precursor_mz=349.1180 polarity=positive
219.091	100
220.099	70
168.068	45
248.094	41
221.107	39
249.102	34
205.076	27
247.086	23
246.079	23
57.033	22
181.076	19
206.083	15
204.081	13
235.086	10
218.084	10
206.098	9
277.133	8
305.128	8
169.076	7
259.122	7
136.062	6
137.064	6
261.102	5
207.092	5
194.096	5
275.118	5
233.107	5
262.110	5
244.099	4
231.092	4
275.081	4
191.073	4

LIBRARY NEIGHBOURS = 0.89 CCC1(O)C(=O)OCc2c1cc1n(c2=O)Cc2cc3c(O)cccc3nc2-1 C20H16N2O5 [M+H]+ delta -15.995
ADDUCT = [M+H]+
FORMULA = C20H16N2O4
FRAGMENTS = 249.102 C16H13N2O+, 248.094 C16H12N2O+, 247.086 C16H11N2O+, 246.079 C16H10N2O+, 221.107 C15H13N2+, 220.099 C15H12N2+, 219.091 C15H11N2+, 205.076 C14H9N2+
CLASS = Alkaloids and derivatives > Camptothecins
NP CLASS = Alkaloids > Tryptophan alkaloids
SMILES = CCC1(O)C(=O)OCc2c1cc1n(c2=O)Cc2cc3ccccc3nc2-1
NAME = camptothecin
INSTRUMENT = Orbitrap ID-X
COLLISION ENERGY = NCE 60%
